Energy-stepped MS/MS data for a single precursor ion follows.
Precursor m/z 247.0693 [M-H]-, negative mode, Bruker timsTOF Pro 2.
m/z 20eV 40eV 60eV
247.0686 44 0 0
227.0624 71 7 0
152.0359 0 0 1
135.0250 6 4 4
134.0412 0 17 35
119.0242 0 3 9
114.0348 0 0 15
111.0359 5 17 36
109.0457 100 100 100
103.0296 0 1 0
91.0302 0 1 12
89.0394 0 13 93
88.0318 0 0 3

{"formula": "C13H10F2N2O", "smiles": "O=C(Cc1cccc(F)c1)Nc1ccncc1F"}
